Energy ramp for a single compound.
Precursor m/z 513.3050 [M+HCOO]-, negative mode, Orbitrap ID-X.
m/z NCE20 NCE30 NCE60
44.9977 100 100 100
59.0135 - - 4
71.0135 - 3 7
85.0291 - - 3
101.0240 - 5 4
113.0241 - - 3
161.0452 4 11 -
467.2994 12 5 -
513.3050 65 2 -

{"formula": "C26H44O7", "np_class": "Terpenoids / Diterpenoids / Kaurane and Phyllocladane diterpenoids", "smiles": "CC1(O)CC23CCC4C(C)(C)C(OC5OC(CO)C(O)C(O)C5O)CCC4(C)C2CCC1C3", "reported_from": "Smallanthus macvaughii"}
